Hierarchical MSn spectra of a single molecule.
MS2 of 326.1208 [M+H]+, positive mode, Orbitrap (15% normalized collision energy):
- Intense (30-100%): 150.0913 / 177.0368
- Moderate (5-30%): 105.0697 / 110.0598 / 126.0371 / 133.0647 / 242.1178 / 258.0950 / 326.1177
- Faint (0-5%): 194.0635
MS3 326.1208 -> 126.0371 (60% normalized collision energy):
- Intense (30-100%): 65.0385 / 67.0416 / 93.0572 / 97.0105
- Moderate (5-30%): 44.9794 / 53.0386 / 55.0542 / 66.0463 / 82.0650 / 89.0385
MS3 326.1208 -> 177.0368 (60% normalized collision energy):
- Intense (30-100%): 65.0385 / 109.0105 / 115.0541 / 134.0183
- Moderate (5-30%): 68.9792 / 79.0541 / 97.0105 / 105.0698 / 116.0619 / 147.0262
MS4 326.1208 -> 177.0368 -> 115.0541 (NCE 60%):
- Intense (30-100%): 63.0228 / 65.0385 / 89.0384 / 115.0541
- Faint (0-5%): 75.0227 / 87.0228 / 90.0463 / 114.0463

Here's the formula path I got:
C19H20NO2S+ -(C13H12O2)-> C6H8NS+
C19H20NO2S+ -(C9H11NO)-> C10H9OS+ -(CH2OS)-> C9H7+
1. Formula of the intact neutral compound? C19H19NO2S
2. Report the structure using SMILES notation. o1cccc1C(CNC(=O)CCc1ccccc1)c1cccs1
